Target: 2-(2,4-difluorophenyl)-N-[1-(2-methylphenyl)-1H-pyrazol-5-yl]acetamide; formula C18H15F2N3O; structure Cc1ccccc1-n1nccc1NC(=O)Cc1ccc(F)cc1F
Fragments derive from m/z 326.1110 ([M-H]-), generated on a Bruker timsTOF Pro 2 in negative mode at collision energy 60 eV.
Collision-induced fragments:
strong (>30%): 158.0419 149.0285 127.0369 107.0304 87.0239
medium (5-30%): 223.0686 186.0368 153.0167 150.0362 148.0448 134.0410 130.0666 130.0307 129.0591
weak (<5%): 259.0681 249.0825 235.0676 234.0727 162.0355 116.0498
CCS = 172.1
